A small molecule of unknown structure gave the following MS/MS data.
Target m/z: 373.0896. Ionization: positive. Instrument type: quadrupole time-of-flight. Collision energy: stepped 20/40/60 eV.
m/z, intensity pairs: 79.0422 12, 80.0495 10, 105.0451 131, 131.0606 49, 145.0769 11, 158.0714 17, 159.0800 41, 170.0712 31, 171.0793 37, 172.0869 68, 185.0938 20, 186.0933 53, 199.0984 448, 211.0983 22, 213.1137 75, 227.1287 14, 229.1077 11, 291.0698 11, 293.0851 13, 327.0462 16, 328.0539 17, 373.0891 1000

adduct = [M+H]+
neutral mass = 372.0812
fragments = 213.1137 C12H13N4+, 199.0984 C11H11N4+, 172.0869 C10H10N3+, 170.0712 C10H8N3+, 131.0606 C8H7N2+, 105.0451 C6H5N2+
formula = C18H17ClN4OS
groups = pyridine; morpholine; thiophene; pyrimidine; aryl chloride
smiles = Cc1cc(N2CCOC(c3ccc(Cl)s3)C2)nc(-c2ccncc2)n1
